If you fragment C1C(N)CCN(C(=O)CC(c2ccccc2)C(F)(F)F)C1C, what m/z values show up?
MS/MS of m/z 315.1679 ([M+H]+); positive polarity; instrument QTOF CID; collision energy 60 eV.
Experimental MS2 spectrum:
69.070=30
83.029=46
98.097=162
103.054=31
109.045=999
127.036=31
133.045=131
153.052=29
173.057=30
CCS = 166.2
